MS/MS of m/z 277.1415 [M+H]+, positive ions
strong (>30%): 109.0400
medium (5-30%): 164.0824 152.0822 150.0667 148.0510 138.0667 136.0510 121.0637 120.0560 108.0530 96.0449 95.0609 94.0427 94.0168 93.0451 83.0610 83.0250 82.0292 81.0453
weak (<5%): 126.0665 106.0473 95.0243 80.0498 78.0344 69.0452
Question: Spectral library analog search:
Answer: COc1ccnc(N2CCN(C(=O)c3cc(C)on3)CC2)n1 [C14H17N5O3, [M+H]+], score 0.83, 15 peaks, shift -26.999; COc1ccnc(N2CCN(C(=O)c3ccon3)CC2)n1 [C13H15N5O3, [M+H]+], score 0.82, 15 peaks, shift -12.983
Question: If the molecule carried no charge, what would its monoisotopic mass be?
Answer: 276.1335
Question: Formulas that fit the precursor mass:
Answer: C7H19F3N6S (-0.6 ppm), C12H16N6O2 (+2.7 ppm), C11H21ClN4O2 (-3.9 ppm), C17H18F2O (+6.0 ppm), C14H22F2OS (-6.2 ppm); 18 CHNOPSFCl formulas within 10 ppm
Question: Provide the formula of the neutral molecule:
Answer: C12H16N6O2
Question: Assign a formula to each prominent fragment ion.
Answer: 109.0400 C5H5N2O+; 83.0610 C4H7N2+; 82.0292 C4H4NO+
Question: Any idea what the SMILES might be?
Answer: COc1ccnc(N2CCOC(Cn3cncn3)C2)n1
Question: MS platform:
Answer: Bruker timsTOF Pro 2
Question: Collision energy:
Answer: 60 eV
Question: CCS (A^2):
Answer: 158.1
